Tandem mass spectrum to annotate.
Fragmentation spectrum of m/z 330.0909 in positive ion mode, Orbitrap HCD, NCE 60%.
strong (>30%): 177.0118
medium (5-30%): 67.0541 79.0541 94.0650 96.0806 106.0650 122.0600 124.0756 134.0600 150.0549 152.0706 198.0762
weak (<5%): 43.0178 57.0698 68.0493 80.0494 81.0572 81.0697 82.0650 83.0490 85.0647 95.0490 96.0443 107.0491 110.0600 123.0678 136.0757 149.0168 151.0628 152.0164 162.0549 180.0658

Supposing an [M+H]+ ion, M works out to 330.0909 - 1.0073 = 329.0836 Da.
5 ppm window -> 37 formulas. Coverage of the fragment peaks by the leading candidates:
C10H14F3N3O6 +0.5 ppm, 89%
C16H15N3O3S +0.6 ppm, 98%
C13H16FN3O4S -2.8 ppm, 100%
C10H16N7O2PS +3.8 ppm, 98%
Candidate C16H15N3O3S preferred (+0.6 ppm, RDBE 11); candidates such as C13H16FN3O4S achieve the same coverage only with more heteroatom kinds.
Taking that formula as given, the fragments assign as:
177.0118 C8H5N2OS+, loss of C8H11NO2
152.0706 C8H10NO2+, loss of C8H6N2OS
150.0549 C8H8NO2+, loss of C8H8N2OS
124.0756 C7H10NO+, loss of C9H6N2O2S
122.0600 C7H8NO+, loss of C9H8N2O2S
106.0650 C7H8N+, loss of C9H8N2O3S
96.0806 C6H10N+, loss of C10H6N2O3S
94.0650 C6H8N+, loss of C10H8N2O3S
67.0541 C5H7+, loss of C11H9N3O3S
Fragment-to-structure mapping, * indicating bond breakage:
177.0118 *C(=O)Nc1ccc2ncsc2c1
152.0706 *c1coc(C2CCOCC2)n1
150.0549 *c1coc(C2CCOCC2)n1
Which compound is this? N-(1,3-benzothiazol-6-yl)-2-(oxan-4-yl)-1,3-oxazole-4-carboxamide, C16H15N3O3S, SMILES c1(C(=O)Nc2ccc3ncsc3c2)coc(C2CCOCC2)n1.
